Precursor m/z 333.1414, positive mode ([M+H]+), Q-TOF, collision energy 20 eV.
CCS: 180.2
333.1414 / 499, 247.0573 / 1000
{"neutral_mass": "332.1336", "candidate_formulas": "C18H18F2N2O2 (+1.5 ppm), C21H17FN2O (+4.9 ppm), C13H27ClFO4P (+6.5 ppm); 61 CHNOPSFCl formulas within 10 ppm", "formula": "C18H18F2N2O2", "fragments": "247.0573 C14H9F2O2+", "smiles": "COc1ccc(-c2ccc(C(=O)N3CCC(N)C3)c(F)c2)c(F)c1"}
